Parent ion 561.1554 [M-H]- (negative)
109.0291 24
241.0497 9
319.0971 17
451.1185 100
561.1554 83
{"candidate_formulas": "C34H26O8 (-0.2 ppm), C19H25ClF2N10O6 (+2.1 ppm), C27H32Cl2F4N2S (+4.9 ppm); 353 CHNOPSFCl formulas within 5 ppm", "formula": "C34H26O8", "precursor_ion": "C34H25O8-", "class": "Phenylpropanoids and polyketides > 2-arylbenzofuran flavonoids", "np_class": "Shikimates and Phenylpropanoids / Isoflavonoids", "smiles": "CC1=CC2c3c(O)cc(-c4cc5ccc(O)cc5o4)cc3OC3(c4ccc(O)cc4O)Oc4cc(O)ccc4C(C1)C23", "name": "Albanol A", "main_family": "Moraceae", "instrument": "Orbitrap ID-X", "collision_energy": "NCE 20%"}
